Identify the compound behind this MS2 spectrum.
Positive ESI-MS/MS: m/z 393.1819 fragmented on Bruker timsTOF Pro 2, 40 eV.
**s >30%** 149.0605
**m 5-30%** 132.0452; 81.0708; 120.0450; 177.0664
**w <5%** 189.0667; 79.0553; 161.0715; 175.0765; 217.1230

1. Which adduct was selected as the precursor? [M+H]+
2. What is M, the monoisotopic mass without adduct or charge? 392.1736
3. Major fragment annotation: 177.0664 C9H9N2O2+, 149.0605 C9H9O2+, 132.0452 C8H6NO+, 120.0450 C7H6NO+, 81.0708 C6H9+
4. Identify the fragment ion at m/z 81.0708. C6H9+
5. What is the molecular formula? C23H24N2O4
6. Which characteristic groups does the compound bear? amide, nitrile, benzene ring
7. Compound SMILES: O1CCOc2ccc(C3(CNC(=O)COc4ccccc4C#N)CCCC3)cc21
8. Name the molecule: 2-(2-cyanophenoxy)-N-{[1-(2,3-dihydro-1,4-benzodioxin-6-yl)cyclopentyl]methyl}acetamide
